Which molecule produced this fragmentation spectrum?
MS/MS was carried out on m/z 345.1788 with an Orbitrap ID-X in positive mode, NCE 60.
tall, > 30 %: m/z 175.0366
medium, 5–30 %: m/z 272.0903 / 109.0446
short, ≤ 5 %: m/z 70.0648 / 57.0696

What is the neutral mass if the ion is [M+H]+? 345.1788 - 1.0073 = 344.1715 Da.
Entry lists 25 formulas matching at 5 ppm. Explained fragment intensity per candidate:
C12H29FN4O2S2 -0.2 ppm, 94%
C12H29N2O7P +0.8 ppm, 94%
C17H23F3N2O2 +1.0 ppm, 100%
C15H20N8O2 +1.7 ppm, 94%
C11H25FN4O7 +2.3 ppm, 89%
Fragment-based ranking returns C17H23F3N2O2; error = +1.0 ppm, RDBE = 6.
Here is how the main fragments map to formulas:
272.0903 C13H13F3NO2+, loss of C4H11N
175.0366 C8H6F3O+, loss of C9H18N2O
Here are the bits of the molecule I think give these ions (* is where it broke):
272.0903 *C(=O)C1CCN(Cc2ccc(OC(F)(F)F)cc2)C1
175.0366 *Cc1ccc(OC(F)(F)F)cc1
Candidate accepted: CC(C)(C)NC(=O)C1CCN(Cc2ccc(OC(F)(F)F)cc2)C1, C17H23F3N2O2.
